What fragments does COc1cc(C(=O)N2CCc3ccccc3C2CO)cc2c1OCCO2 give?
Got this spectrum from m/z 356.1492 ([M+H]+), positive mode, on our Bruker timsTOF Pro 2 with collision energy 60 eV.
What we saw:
* 137.024;100
* 107.013;99
* 165.055;86
* 193.050;68
* 109.029;54
* 81.034;21
* 94.005;17
* 77.039;12
* 79.054;11
* 65.038;10
* 109.065;10
* 91.054;10
* 128.062;9
* 79.018;8
* 129.070;8
* 117.070;7
* 150.031;7
* 119.086;5
* 135.044;5
* 111.045;5
CCS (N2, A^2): 185.7
